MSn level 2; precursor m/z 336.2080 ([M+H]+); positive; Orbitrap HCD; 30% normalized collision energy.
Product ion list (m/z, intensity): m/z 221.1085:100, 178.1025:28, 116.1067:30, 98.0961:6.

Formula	C18H26FN3O2
Smiles	CC(O)C1CCN(C(=O)NC2CCCN(c3ccccc3F)C2)C1
